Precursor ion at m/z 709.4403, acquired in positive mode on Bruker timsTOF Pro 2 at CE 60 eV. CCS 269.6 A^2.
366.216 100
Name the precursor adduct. [2M+Na]+. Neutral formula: C20H29N3O2.
